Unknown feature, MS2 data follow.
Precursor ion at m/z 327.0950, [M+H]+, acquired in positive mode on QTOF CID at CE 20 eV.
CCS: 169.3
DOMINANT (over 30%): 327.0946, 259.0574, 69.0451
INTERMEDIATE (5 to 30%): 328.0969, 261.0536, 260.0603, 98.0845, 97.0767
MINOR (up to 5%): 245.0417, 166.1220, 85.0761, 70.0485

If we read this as [M+H]+, the neutral should be 327.0950 - 1.0073 = 326.0877 Da.
Accurate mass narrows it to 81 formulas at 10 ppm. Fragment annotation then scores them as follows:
C10H19FN4O3S2 -1.6 ppm, 95%
C13H18N4O2S2 +1.9 ppm, 95%
C9H14F3N6O2P +2.8 ppm, 95%
C11H23N2O3PS2 -3.2 ppm, 95%
C8H19ClN8S2 +4.5 ppm, 95%
Coverage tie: C13H18N4O2S2 and C8H19ClN8S2. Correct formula C13H18N4O2S2, mass error +1.9 ppm, RDBE 7.
Consistent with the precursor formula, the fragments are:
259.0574 C10H15N2O2S2+, loss of C3H4N2
98.0845 C5H10N2+, loss of C8H9N2O2S2
97.0767 C5H9N2+, loss of C8H10N2O2S2
69.0451 C3H5N2+, loss of C10H14N2O2S2
Assigned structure Cc1ccc(S(=O)(=O)N2CCN(C)C(c3ncc[nH]3)C2)s1; molecular formula C13H18N4O2S2.
